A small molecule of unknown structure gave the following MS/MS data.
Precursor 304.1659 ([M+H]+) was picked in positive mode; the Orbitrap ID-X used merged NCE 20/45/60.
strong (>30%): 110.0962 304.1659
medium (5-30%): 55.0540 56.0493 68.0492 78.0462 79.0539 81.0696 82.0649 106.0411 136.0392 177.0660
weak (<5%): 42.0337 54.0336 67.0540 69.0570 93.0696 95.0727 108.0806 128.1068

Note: [M+H]+ assumed; M = 304.1659 - 1.0073 = 303.1586 Da.
Within 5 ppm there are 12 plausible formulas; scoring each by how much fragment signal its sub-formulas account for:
C16H21N3O3 +1.1 ppm, 100%
C9H21N9OS -1.2 ppm, 93%
C13H22FN3O4 -2.7 ppm, 84%
C11H22ClN7O +3.9 ppm, 100%
C10H22N7O2P +4.5 ppm, 91%
Rather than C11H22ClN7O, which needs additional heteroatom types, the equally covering C16H21N3O3 is selected (+1.1 ppm, RDBE 8).
Fragment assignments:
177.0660 C9H9N2O2+, loss of C7H13NO
136.0392 C7H6NO2+, loss of C9H16N2O
110.0962 C7H12N+, loss of C9H10N2O3
106.0411 C7H6O+, loss of C9H16N3O2
82.0649 C5H8N+, loss of C11H14N2O3
81.0696 C6H9+, loss of C10H13N3O3
79.0539 C6H7+, loss of C10H15N3O3
56.0493 C3H6N+, loss of C13H16N2O3
55.0540 C4H7+, loss of C12H15N3O3
Assign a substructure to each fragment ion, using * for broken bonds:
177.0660 *N(C)C(=O)Cc1ccc([N+](*)=O)cc1
136.0392 *Cc1ccc([N+](=O)[O-])cc1
110.0962 *C1CN2CCC1CC2
82.0649 *C1CCN(*)CC1
Verdict: CN(C(=O)Cc1ccc([N+](=O)[O-])cc1)C1CN2CCC1CC2 (formula C16H21N3O3).
A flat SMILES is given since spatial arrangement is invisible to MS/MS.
